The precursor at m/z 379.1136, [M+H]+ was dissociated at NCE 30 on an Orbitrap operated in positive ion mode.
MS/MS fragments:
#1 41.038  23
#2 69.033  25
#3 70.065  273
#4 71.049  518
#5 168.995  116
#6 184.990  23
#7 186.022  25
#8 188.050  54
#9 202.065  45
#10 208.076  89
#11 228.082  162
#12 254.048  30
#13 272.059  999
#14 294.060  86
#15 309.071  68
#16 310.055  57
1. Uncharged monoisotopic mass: 378.1050
2. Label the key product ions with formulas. 228.082 C14H11FNO+, 208.076 C14H10NO+, 168.995 C7H5O3S+, 71.049 C4H7O+, 70.065 C4H8N+
3. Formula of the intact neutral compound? C18H19FN2O4S
4. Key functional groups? amide, sulfonamide, benzene ring, aryl fluoride
5. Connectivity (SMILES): Cc1cc(NC(=O)c2cccc(S(=O)(=O)NC3CCOC3)c2)ccc1F
